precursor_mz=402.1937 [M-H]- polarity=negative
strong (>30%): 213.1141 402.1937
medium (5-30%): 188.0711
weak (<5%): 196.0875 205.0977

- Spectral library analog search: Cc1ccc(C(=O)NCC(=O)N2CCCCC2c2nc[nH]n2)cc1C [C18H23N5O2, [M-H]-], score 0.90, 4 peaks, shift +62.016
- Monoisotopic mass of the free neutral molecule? 403.2008
- What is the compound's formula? C23H25N5O2
- Assigned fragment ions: 213.1141 C12H13N4-; 196.0875 C12H10N3-; 188.0711 C11H10NO2-
- Suggested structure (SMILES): Cc1cc(C)cc(C(=O)NCC(=O)N2CCCC2c2nc(-c3ccccc3)n[nH]2)c1
- Which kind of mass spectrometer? Orbitrap ID-X
- Collision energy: NCE 20%
